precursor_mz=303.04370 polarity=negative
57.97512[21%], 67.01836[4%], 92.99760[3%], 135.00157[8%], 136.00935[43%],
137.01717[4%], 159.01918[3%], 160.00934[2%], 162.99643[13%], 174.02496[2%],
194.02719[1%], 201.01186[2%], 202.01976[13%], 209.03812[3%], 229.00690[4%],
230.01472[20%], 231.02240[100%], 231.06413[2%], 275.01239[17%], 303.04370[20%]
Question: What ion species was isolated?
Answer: [M-H]-
Question: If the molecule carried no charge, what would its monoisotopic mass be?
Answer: 304.0518
Question: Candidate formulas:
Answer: C15H5FN6O (+0.3 ppm), C11H10F2N2O6 (+0.9 ppm), C13H14ClFO5 (-1.3 ppm), C14H12N2O4S (-2.6 ppm); 33 CHNOPSFCl formulas within 5 ppm
Question: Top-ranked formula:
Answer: C14H12N2O4S
Question: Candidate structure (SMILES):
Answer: CCOC(=O)c1sc(NC(=O)c2ccco2)c(C#N)c1C
Question: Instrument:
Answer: Orbitrap ID-X
Question: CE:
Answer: NCE 45%
